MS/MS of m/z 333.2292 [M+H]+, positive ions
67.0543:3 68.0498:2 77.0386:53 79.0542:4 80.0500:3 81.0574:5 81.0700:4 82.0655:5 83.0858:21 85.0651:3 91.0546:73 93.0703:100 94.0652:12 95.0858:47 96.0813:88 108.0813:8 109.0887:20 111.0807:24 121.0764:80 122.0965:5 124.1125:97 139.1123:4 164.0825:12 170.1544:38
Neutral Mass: 332.2212
Candidate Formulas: C18H28N4O2 (+2.1 ppm), C13H29ClN8 (+4.7 ppm), C13H26F2N8 (-8.8 ppm); 14 CHNOPSFCl formulas within 10 ppm
Formula: C18H28N4O2
Fragments: 124.1125 C8H14N+; 96.0813 C6H10N+; 93.0703 C7H9+
Smiles: n1cc2c([nH]1)CC(NC(=O)N(C)C1CC(OCC)C13CCC3)CC2
Name: 3-{3-ethoxyspiro[3.3]heptan-1-yl}-3-methyl-1-(4,5,6,7-tetrahydro-1H-indazol-6-yl)urea
Instrument: Bruker timsTOF Pro 2
Collision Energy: 40 eV
Ccs: 183.7
